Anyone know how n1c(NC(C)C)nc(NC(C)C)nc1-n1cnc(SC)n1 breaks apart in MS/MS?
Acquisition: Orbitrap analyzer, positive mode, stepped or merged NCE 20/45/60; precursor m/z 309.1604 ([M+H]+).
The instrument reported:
>30%: [68.0241 [C2H2N3+]; 137.0567; 225.0661 [C6H9N8S+]; 309.1600 [C12H21N8S+]]
5-30%: [43.0290; 89.0165; 110.0459; 116.0275 [C3H6N3S+]; 128.0564; 152.0676; 152.0926 [C6H10N5+]; 158.0492; 183.0444; 198.0553; 208.0397 [C6H6N7S+]; 267.1129 [C9H15N8S+]]
